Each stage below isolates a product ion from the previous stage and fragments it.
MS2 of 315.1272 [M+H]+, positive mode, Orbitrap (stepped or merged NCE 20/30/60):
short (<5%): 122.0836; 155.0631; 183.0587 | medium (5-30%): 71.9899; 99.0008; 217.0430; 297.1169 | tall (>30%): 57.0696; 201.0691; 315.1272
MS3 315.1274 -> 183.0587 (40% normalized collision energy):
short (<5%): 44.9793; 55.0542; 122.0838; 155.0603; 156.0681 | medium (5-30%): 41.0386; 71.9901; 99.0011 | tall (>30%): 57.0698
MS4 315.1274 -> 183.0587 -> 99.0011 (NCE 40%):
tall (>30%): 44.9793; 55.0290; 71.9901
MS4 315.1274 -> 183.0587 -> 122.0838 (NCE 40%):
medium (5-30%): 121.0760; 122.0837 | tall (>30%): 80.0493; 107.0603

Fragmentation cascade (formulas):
C16H19N4OS+ -(C8H8N2)-> C8H11N2OS+ -(C5H8O)-> C3H3N2S+
formula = C16H18N4OS
smiles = CC(C)CNc1nc(C(=O)Nc2cccc3[nH]ccc23)cs1
